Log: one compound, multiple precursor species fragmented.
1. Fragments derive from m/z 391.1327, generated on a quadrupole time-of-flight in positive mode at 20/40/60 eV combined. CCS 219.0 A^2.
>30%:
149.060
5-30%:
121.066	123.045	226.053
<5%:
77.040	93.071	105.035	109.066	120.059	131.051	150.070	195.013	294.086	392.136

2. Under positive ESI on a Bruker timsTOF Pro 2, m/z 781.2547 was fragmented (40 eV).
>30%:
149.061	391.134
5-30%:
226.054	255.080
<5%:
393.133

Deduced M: 390.1254 from 391.1327 as [M+H]+; 390.1237 from 781.2547 as [2M+H]+.
FORMULA	C19H22N2O5S
FRAGMENTS	from the [M+H]+ precursor, 226.053 C10H12NO3S+, 149.060 C9H9O2+, 123.045 C7H7O2+, 121.066 C8H9O+
SMILES	CNS(=O)(=O)c1cc(C(=O)NCc2ccc3c(c2)OCCO3)cc(C)c1C
NAME	N-[(2,3-dihydro-1,4-benzodioxin-6-yl)methyl]-3,4-dimethyl-5-(methylsulfamoyl)benzamide
